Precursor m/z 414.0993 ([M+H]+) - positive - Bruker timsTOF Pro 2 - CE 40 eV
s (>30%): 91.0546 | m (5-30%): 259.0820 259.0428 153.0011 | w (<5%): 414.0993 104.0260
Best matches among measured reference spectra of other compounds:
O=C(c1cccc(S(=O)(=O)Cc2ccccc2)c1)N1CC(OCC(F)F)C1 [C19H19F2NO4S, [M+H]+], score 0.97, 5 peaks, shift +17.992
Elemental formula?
C19H18F3NO4S
Write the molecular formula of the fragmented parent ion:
C19H19F3NO4S+
MS2 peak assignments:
259.0428 C14H11O3S+; 91.0546 C7H7+
How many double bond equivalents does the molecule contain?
10
Structure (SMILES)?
O=C(c1cccc(S(=O)(=O)Cc2ccccc2)c1)N1CCC(O)(C(F)(F)F)C1
Name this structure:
1-(3-phenylmethanesulfonylbenzoyl)-3-(trifluoromethyl)pyrrolidin-3-ol
